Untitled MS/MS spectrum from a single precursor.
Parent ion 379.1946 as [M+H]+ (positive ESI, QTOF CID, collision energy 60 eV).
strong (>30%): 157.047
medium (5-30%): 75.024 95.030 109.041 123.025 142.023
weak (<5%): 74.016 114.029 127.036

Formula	C19H24F2N4O2
Smiles	COc1c(F)cc(CN2CCC(CNC(=O)c3cnn(C)c3)CC2)cc1F
